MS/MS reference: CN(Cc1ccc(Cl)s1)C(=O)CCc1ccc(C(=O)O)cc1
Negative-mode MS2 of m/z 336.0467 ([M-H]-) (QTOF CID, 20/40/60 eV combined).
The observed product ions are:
336.0472 1000 (C16H15ClNO3S-); 256.0808 684 (C15H14NOS-)
162.0931 284 (C10H12NO-); 92.9808 263 (C5HS-)
292.0569 137 (C15H15ClNOS-); 300.0707 116 (C16H14NO3S-)
211.0173 39; 131.0501 28 (C9H7O-)
